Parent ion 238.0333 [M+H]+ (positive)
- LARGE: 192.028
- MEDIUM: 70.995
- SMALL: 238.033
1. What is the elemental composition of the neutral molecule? C11H8FNO2S
2. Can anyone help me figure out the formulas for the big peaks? 192.028 C10H7FNS+
3. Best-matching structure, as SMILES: O=C(O)Cc1csc(-c2ccc(F)cc2)n1
4. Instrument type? Orbitrap ID-X
5. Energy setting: 30% (normalized)
